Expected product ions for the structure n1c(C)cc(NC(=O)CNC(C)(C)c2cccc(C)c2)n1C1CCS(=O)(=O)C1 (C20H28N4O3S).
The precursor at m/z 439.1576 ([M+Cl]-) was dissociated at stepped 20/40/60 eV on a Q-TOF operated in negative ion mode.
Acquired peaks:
strong (>30%): 151.063 [C6H7N4O-] 285.172 [C16H21N4O-] 403.180 [C20H27N4O3S-]
medium (5-30%): 96.057 [C4H6N3-]
Collision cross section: 287.7
